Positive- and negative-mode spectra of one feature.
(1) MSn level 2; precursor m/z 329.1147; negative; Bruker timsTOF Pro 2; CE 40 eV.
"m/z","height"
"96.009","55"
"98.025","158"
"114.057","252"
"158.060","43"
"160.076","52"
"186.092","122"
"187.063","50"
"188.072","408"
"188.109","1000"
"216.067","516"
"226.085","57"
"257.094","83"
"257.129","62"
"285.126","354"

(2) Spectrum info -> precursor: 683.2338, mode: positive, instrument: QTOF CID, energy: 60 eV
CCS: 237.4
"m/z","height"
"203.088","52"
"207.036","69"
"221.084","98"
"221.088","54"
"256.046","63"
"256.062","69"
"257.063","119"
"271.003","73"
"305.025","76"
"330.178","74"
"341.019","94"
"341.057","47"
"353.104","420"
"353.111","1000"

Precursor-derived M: 330.1220 from 329.1147 as [M-H]-, 330.1223 from 683.2338 as [2M+Na]+.
What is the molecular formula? C17H18N2O5
Interpreted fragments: from the [M-H]- precursor, 285.126 C16H17N2O3-, 216.067 C12H10NO3-, 188.109 C12H14NO-, 188.072 C11H10NO2-, 114.057 C5H8NO2-
Structure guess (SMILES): O=C1CC(Cc2ccc(C(=O)N3CCCC3C(=O)O)cc2)C(=O)N1
